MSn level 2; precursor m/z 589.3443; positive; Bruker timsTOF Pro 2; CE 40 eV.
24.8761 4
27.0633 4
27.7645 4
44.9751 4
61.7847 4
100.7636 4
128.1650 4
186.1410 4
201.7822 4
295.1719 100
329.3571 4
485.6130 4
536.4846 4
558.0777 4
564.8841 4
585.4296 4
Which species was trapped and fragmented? [2M+H]+
From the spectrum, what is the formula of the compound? C14H22N4O3
In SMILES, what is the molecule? O=C1CC(C(=O)NCCc2nc(C)no2)CN1CC(C)C
